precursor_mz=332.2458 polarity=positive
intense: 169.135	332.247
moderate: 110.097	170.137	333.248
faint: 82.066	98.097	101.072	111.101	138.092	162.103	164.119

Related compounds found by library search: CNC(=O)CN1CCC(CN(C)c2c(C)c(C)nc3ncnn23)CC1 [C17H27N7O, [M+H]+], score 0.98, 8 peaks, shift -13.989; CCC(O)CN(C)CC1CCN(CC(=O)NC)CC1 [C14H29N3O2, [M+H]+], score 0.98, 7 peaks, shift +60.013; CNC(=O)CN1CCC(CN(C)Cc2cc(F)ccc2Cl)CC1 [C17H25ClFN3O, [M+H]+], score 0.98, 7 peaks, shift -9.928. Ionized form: [M+H]+. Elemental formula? C18H29N5O. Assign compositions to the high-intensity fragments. 169.135 C9H17N2O+; 110.097 C7H12N+. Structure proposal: C1(c2nc(C)cc(N(C)CC3CCN(CC(=O)NC)CC3)n2)CC1. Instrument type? Bruker timsTOF Pro 2. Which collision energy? stepped 20/40/60 eV.
